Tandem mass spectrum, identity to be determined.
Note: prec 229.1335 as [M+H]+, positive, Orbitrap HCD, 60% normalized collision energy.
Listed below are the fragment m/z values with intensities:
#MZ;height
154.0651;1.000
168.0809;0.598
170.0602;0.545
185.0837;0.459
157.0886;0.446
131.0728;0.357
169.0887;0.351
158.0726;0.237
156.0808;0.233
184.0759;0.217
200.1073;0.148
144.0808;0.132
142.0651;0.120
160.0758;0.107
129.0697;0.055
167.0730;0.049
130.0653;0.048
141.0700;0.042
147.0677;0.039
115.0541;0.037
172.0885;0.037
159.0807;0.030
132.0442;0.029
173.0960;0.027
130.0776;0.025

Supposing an [M+H]+ ion, M works out to 229.1335 - 1.0073 = 228.1262 Da.
There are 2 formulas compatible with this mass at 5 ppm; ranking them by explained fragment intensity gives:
C14H16N2O -0.2 ppm, 100%
C6H18ClFN6 -1.4 ppm, 25%
Checked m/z 168.0809 again - fits C12H10N+ under C14H16N2O, nothing fits under C6H18ClFN6.
Top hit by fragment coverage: C14H16N2O [-0.2 ppm, RDBE 8]
Main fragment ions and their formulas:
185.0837 C12H11NO+, loss of C2H6N
170.0602 C11H8NO+, loss of C3H9N
169.0887 C12H11N+, loss of C2H6NO
168.0809 C12H10N+, loss of C2H7NO
157.0886 C11H11N+, loss of C3H6NO
154.0651 C11H8N+, loss of C3H9NO
131.0728 C9H9N+, loss of C5H8NO
Which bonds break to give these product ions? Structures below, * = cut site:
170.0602 *C=C(*)c1c[nH]c2ccc(OC)cc12
It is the C14H16N2O compound drawn as COc1ccc2[nH]cc(C3=CCNCC3)c2c1.
